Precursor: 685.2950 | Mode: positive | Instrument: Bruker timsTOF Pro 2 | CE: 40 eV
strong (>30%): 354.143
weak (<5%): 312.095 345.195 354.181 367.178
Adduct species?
[2M+Na]+
Neutral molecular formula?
C17H21N3O4
Q: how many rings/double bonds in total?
9
